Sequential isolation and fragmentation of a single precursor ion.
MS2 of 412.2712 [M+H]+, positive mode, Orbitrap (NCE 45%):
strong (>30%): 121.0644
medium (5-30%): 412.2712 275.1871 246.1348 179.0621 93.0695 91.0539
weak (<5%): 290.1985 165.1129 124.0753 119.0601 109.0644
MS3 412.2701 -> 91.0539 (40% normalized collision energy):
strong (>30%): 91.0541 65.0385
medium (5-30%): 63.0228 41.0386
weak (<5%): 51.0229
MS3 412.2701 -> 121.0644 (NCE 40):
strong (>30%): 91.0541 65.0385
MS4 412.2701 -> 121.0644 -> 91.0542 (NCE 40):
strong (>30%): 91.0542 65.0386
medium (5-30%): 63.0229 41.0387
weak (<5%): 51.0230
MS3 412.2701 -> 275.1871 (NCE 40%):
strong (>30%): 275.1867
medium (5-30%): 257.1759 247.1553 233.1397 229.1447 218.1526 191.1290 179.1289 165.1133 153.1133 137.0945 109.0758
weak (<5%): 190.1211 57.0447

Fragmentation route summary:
C23H34N5O2+ -(C16H27N5O2)-> C7H7+
C23H34N5O2+ -(C15H25N5O)-> C8H9O+ -(CH2O)-> C7H7+
C23H34N5O2+ -(C8H11NO)-> C15H23N4O+
Q: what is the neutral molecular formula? C23H33N5O2. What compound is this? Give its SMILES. CCCNc1cc(N2CCC(CCC(=O)NCc3ccccc3OC)CC2)ncn1. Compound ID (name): N-[(2-METHOXYPHENYL)METHYL]-3-{1-[6-(PROPYLAMINO)PYRIMIDIN-4-YL]PIPERIDIN-4-YL}PROPANAMIDE.
